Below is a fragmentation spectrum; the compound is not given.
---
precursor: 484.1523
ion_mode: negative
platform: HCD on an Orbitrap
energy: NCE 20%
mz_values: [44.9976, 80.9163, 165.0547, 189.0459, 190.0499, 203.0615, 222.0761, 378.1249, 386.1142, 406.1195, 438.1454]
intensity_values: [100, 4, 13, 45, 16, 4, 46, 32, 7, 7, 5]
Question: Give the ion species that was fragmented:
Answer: [M+HCOO]-
Question: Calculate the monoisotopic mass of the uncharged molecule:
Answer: 439.1543
Question: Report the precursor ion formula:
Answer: C24H23FN3O7-
Question: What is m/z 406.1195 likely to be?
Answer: C22H17FN3O4-
Question: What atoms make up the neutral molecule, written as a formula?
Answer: C23H22FN3O5
Question: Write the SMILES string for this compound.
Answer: COc1cc(C(C)=O)ccc1OCC(=O)NCCn1nc(-c2ccc(F)cc2)ccc1=O
